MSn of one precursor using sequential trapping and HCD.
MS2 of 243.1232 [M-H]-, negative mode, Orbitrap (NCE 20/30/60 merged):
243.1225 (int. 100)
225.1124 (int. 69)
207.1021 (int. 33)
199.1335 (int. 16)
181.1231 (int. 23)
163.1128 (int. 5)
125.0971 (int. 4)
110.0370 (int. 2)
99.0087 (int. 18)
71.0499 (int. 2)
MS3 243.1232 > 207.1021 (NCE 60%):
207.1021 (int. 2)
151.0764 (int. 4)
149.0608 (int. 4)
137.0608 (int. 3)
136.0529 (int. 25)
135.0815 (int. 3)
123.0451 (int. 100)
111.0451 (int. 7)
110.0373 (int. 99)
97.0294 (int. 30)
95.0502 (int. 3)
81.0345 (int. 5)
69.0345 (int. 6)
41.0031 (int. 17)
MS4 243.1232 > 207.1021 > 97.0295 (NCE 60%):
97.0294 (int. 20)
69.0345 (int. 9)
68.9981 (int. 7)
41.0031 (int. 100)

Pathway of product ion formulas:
C12H19O5- -(H4O2)-> C12H15O3- -(C7H10O)-> C5H5O2-
{"formula": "C12H20O5", "smiles": "O=C(O)CCCCCCCC(=O)CCC(=O)O", "name": "4-Oxododecanedioic acid", "reported_from": "Fusarium fujikuroi"}
